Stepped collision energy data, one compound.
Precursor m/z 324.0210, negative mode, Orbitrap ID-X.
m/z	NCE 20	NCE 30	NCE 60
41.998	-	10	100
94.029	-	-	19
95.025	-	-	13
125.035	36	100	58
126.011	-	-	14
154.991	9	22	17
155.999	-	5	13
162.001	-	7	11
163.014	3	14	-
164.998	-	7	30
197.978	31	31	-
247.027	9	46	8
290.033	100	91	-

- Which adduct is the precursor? [M-H]-
- Peak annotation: 197.978 C8H5ClNOS-, 125.035 C5H5N2O2-, 95.025 C4H3N2O-, 41.998 CNO-
- Formula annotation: C13H12ClN3O3S
- SMILES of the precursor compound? O=C(CSCc1cc(=O)[nH]c(=O)[nH]1)Nc1ccc(Cl)cc1
